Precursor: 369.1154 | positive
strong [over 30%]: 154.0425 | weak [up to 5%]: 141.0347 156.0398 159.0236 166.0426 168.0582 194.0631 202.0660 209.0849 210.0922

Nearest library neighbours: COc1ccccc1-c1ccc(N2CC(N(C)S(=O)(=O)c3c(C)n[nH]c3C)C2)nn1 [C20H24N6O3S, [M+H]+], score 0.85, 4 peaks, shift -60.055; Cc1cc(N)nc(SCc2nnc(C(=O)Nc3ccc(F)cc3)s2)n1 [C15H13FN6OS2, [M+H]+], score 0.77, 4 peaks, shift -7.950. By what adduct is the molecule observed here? [M+H]+. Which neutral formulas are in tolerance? C16H21ClN4O2S (+2.0 ppm), C12H19F3N6S2 (+4.5 ppm), C12H23ClF2O8 (+8.6 ppm); 129 CHNOPSFCl formulas within 10 ppm. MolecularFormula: C16H21ClN4O2S. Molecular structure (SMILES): Cc1nc(S(=O)(=O)N2CCN(c3cccc(Cl)c3)CC2C)cn1C. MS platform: Bruker timsTOF Pro 2. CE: 40 eV. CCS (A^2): 180.1.
